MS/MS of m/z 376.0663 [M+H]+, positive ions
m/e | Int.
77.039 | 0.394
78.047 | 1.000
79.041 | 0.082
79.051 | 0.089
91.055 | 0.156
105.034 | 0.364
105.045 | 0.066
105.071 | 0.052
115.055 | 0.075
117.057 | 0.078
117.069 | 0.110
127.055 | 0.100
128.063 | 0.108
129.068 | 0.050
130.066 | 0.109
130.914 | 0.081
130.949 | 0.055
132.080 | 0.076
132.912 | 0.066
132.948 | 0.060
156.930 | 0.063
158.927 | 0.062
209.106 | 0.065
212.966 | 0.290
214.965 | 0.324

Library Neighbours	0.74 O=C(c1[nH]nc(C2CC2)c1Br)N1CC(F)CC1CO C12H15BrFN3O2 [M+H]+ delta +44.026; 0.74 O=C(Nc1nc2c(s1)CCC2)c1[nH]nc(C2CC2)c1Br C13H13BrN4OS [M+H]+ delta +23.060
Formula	C17H18BrN3O2
Fragments	212.966 C7H6BrN2O+; 105.034 C7H5O+; 91.055 C7H7+; 78.047 C6H6+; 77.039 C6H5+
Diagnostic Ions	91.055 = benzyl/tropylium, 77.039 = phenyl
Groups	amide, benzene ring, morpholine, pyrazole, aryl bromide
Smiles	O=C(c1[nH]nc(C2CC2)c1Br)N1CCOC(c2ccccc2)C1
Instrument	Bruker timsTOF Pro 2
Collision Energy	60 eV
Ccs	179.5
